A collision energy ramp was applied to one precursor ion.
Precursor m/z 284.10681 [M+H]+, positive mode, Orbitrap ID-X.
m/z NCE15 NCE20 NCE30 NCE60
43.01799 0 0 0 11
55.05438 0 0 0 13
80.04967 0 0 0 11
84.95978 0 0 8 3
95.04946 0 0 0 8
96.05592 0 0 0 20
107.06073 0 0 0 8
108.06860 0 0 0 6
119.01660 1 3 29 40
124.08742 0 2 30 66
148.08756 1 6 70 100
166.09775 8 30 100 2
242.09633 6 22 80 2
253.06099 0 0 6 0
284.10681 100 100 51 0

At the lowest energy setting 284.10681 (C12H18N3O3S+) is the base peak; at the highest, 148.08756 (C8H10N3+) is.
Fragments	242.09633 C10H16N3O2S+; 166.09775 C8H12N3O+; 148.08756 C8H10N3+; 124.08742 C6H10N3+; 119.01660 C4H7O2S+; 96.05592 C4H6N3+; 55.05438 C4H7+; 43.01799 C2H3O+
Formula	C12H17N3O3S
Smiles	CC(=O)Nc1cc(C2CC2)nn1C1CCS(=O)(=O)C1
